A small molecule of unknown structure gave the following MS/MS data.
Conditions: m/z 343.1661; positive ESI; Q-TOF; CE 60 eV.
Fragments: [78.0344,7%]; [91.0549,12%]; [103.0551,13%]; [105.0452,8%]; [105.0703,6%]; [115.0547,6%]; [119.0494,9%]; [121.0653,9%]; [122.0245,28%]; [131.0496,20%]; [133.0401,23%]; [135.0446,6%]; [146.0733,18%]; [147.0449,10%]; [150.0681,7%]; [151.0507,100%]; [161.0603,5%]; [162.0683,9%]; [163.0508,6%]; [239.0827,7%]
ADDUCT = [M+H]+
FORMULA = C19H22N2O4
SMILES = CCOC(=O)c1ccc(N2CCc3cc(OC)c(OC)cc3C2)nc1
